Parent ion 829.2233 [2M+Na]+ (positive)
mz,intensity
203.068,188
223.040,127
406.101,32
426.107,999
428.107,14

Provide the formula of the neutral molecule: C20H19F2N3O2S
Instrument: Bruker timsTOF Pro 2
CE: stepped 20/40/60 eV
Collision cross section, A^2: 289.0
